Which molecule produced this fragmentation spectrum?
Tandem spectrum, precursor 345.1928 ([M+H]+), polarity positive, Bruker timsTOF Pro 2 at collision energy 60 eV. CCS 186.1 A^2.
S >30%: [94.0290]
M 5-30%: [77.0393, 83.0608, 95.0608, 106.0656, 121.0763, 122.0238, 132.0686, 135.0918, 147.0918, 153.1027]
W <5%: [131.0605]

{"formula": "C18H24N4O3", "smiles": "CC(C)Oc1cccnc1C(=O)N1CC(CO)C(c2cnn(C)c2)C1"}
